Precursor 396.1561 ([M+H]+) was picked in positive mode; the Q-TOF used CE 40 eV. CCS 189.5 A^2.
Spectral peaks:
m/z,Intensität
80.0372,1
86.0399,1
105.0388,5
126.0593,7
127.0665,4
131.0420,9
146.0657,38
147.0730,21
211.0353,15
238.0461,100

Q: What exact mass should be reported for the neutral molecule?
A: 395.1479
Q: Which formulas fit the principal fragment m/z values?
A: 147.0730 C6H9F2N2+, 131.0420 C5H5F2N2+, 127.0665 C6H8FN2+
Q: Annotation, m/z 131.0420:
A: C5H5F2N2+
Q: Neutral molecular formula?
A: C19H23F2N3O2S
Q: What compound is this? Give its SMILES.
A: Cc1cc(C)cc(C2=CCN(S(=O)(=O)c3c(C(F)F)c(C)nn3C)CC2)c1
